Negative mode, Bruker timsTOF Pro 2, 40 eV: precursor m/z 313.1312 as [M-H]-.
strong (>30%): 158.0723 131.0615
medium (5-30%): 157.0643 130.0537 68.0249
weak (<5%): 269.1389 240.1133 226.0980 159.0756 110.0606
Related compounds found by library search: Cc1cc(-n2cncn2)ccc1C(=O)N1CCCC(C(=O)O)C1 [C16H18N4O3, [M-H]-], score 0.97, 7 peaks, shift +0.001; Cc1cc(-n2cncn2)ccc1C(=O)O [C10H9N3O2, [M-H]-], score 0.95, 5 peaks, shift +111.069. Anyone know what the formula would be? C16H18N4O3. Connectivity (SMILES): Cc1cc(-n2cncn2)ccc1C(=O)NC1(C(=O)O)CCCC1.
